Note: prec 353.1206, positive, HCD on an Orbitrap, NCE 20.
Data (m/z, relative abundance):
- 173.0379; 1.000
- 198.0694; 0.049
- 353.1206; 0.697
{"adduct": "[M+H]+", "formula": "C14H20N6OS2", "rdbe": "8", "smiles": "c1(N2CCN(C(=O)c3csc(NCC)n3)CC2)nc(CC)ns1"}
